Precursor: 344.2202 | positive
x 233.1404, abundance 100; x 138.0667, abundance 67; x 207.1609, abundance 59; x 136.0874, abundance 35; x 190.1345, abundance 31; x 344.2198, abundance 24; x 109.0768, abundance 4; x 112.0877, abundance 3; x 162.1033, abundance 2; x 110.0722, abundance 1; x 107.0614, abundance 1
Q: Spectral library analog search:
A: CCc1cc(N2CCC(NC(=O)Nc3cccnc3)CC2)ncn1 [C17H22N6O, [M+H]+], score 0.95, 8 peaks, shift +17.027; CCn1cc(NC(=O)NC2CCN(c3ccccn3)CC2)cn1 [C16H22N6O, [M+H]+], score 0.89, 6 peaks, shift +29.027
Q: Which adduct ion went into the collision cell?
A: [M+H]+
Q: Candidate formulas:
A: C17H25N7O (+2.5 ppm), C11H27F2N7O3 (-4.1 ppm), C19H34ClNS (+8.4 ppm); 23 CHNOPSFCl formulas within 10 ppm
Q: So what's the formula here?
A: C17H25N7O
Q: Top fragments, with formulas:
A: 233.1404 C12H17N4O+; 207.1609 C11H19N4+; 190.1345 C11H16N3+; 138.0667 C6H8N3O+; 136.0874 C7H10N3+; 109.0768 C6H9N2+
Q: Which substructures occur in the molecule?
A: urea; piperidine; pyrazole; pyrimidine
Q: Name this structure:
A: 3-(1,3-dimethyl-1H-pyrazol-5-yl)-1-[1-(2,6-dimethylpyrimidin-4-yl)piperidin-4-yl]urea
Q: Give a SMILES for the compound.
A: Cc1cc(N2CCC(NC(=O)Nc3cc(C)nn3C)CC2)nc(C)n1
Q: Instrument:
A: Bruker timsTOF Pro 2
Q: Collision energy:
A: stepped 20/40/60 eV
Q: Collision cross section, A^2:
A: 193.2
